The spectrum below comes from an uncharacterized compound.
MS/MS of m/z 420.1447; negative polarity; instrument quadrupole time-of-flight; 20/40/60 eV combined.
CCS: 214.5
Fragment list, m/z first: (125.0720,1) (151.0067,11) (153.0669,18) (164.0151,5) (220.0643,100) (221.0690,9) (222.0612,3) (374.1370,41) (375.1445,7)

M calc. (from [M+HCOO]-): 420.1447 - 44.9982 = 375.1465 Da
Formula: C18H22ClN5O2, +0.8 ppm, RDBE 10 (one of 89 candidates at 10 ppm).
Diagnostic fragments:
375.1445 C18H22ClN5O2-, loss of CHO2
374.1370 C18H21ClN5O2-, loss of formic acid from the adduct (CH2O2)
220.0643 C11H11ClN3-, loss of C8H12N2O4
153.0669 C7H9N2O2-, loss of C12H14ClN3O2
151.0067 C7H4ClN2-, loss of C12H19N3O4
Each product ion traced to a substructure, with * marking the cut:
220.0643 *N1CCN(c2ccc(C#N)cc2Cl)CC1
153.0669 *C(=O)NC1C(=O)NCCC1C
151.0067 *N(*)c1ccc(C#N)cc1Cl
Confirmed: CC1CCNC(=O)C1NC(=O)N1CCN(c2ccc(C#N)cc2Cl)CC1 (C18H22ClN5O2).
